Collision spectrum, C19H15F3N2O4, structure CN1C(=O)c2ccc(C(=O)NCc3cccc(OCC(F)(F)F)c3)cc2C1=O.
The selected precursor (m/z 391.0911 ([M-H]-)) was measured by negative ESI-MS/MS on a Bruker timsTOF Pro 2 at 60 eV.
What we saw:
[78.9993=10.4%;79.0025=6.4%;87.0237=5.6%;92.0254=6.6%;93.0336=4.8%;114.0363=4.5%;115.0198=20.9%;118.0296=2.6%;120.0458=40.3%;135.0243=14.4%;145.0169=16.2%;146.0240=14.8%;155.0302=5.7%;160.0409=100.0%;162.0375=20.2%;190.0312=3.1%]
CCS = 193.2
